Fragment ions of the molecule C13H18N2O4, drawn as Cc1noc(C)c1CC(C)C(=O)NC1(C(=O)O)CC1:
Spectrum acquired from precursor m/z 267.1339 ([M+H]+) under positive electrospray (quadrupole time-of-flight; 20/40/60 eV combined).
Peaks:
tall (>30%): 110.0610 [C6H8NO+], 138.0919 [C8H12NO+]
medium (5-30%): 96.0811 [C6H10N+], 166.0867 [C9H12NO2+], 184.0975, 221.1289 [C12H17N2O2+], 249.1243 [C13H17N2O3+], 267.1347 [C13H19N2O4+]
